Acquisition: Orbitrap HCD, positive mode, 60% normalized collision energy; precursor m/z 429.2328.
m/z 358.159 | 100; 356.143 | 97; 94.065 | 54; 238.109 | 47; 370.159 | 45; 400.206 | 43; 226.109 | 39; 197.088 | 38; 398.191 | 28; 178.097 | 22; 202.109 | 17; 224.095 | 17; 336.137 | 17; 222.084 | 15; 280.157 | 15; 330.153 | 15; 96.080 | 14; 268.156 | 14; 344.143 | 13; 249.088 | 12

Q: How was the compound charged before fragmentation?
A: [M+H]+
Q: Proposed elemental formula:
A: C21H26F2N8
Q: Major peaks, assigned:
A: 358.159 C17H18F2N7+; 356.143 C17H16F2N7+; 238.109 C13H12N5+
Q: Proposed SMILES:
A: CC(C)n1ncc2cnc(Nc3cc(C4CCNC4)nc(N4CCC(F)(F)C4)n3)cc21
